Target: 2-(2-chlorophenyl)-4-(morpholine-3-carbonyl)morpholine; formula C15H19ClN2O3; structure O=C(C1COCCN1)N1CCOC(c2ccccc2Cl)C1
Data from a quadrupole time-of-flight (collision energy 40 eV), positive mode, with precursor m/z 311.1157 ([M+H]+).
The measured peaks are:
86.061[100] 118.066[3] 125.016[2] 130.066[4] 139.032[4] 144.082[6] 153.034[2] 154.043[7] 180.058[9] 198.069[44]
CCS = 170.0
